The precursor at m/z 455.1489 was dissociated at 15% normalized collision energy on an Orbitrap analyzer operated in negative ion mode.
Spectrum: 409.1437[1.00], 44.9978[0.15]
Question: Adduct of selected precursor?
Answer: [M+HCOO]-
Question: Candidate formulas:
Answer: C22H23ClN4O2 (-0.6 ppm), C13H27N6O5PS (+1.4 ppm), C17H26ClF3N4S (-2.9 ppm); 84 CHNOPSFCl formulas within 5 ppm
Question: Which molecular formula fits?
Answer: C22H23ClN4O2
Question: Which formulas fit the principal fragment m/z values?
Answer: 409.1437 C22H22ClN4O2-
Question: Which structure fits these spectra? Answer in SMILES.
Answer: Cc1nccn1-c1ncccc1CNC(=O)C1(c2ccccc2Cl)CCOCC1
